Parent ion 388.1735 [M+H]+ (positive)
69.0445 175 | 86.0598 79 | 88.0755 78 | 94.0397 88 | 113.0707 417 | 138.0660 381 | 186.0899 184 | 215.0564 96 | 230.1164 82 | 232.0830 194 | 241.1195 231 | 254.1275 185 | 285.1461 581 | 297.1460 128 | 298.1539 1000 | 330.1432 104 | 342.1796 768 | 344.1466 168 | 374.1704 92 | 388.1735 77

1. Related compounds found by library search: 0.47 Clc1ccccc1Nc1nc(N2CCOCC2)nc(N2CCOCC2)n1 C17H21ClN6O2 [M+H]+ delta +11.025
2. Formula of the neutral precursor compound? C17H21N7O4
3. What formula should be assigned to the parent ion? C17H22N7O4+
4. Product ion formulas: 344.1466 C15H18N7O3+; 342.1796 C17H22N6O2+; 285.1461 C14H17N6O+; 241.1195 C12H13N6+; 232.0830 C10H10N5O2+
5. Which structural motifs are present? aniline nitrogen; nitro; benzene ring; morpholine
6. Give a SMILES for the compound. O=[N+]([O-])c1ccc(Nc2nc(N3CCOCC3)nc(N3CCOCC3)n2)cc1
7. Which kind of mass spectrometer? Orbitrap ID-X
8. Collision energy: NCE 60
